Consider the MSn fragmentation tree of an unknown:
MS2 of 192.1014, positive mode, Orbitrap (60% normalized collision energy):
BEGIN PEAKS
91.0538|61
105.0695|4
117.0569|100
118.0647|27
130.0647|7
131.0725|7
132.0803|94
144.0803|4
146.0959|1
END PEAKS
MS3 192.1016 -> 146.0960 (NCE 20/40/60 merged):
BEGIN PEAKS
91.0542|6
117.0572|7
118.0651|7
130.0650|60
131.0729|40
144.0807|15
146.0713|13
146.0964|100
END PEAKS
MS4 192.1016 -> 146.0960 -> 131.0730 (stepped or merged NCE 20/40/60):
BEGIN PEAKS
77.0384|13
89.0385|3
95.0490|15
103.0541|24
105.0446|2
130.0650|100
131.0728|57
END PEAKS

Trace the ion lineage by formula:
C11H14NO2+ -(CH2O2)-> C10H12N+ -(CH3)-> C9H9N+
{"adduct": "[M+H]+", "formula": "C11H13NO2", "smiles": "CN1CC(CC(=O)O)c2ccccc21", "name": "2-(1-methyl-2,3-dihydro-1H-indol-3-yl)acetic acid"}
